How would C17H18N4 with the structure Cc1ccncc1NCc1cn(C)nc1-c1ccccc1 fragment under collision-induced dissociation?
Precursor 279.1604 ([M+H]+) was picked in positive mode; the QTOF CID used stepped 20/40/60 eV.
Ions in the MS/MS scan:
103.055  19
109.076  26
115.055  13
127.055  12
130.066  32
144.081  11
171.092  78
279.161  100
Ion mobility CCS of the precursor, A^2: 165.6
